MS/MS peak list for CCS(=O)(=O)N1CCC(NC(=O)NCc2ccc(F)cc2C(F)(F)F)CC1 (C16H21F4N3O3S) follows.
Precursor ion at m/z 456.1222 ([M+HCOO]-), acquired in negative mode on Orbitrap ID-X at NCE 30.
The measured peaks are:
- above 30% of base peak: 44.9977,191.0851,217.0644
- 5-30%: 93.0009,192.0435,235.0749,289.0960,390.1099,410.1155
- below 5%: 41.9980,63.9620,68.9954,108.0122,152.0308,218.0228
